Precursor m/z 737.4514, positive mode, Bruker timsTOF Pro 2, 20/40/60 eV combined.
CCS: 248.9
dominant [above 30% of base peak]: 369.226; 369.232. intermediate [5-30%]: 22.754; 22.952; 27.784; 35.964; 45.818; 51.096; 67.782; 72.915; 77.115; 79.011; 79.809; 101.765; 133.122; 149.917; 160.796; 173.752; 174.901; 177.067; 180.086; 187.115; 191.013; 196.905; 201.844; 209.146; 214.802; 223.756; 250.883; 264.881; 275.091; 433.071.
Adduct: [2M+H]+
Formula: C21H28N4O2
Fragments: 275.091 C16H11N4O+, 177.067 C9H9N2O2+
Groups: amide; lactam; benzene ring; pyrazole
Name: 3-tert-butyl-N,1-dimethyl-N-(2-oxo-1-phenylpiperidin-3-yl)-1H-pyrazole-4-carboxamide
Smiles: CN(C(=O)c1cn(C)nc1C(C)(C)C)C1CCCN(c2ccccc2)C1=O
